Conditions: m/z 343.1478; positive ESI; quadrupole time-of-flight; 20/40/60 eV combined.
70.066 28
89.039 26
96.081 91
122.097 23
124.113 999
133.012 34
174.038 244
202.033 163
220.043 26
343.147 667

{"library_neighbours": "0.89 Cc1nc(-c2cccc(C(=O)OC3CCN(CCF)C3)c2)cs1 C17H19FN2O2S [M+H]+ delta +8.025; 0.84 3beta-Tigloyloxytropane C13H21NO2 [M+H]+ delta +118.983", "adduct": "[M+H]+", "formula": "C19H22N2O2S", "groups": "ester, tertiary amine, benzene ring, piperidine, pyrrolidine, thiazole", "smiles": "Cc1nc(-c2cccc(C(=O)OC3CCN4CCCC4C3)c2)cs1", "name": "octahydroindolizin-7-yl 3-(2-methyl-1,3-thiazol-4-yl)benzoate"}
